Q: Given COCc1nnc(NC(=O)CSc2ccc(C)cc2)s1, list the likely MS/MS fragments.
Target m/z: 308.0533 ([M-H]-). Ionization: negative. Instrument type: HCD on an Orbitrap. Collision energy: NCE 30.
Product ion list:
* 57.9752 : 27 <CNS->
* 123.0270 : 6 <C7H7S->
* 144.0234 : 100 <C4H6N3OS->
* 163.0224 : 10 <C9H7OS->
* 205.0441 : 80
* 308.0541 : 35 <C13H14N3O2S2->
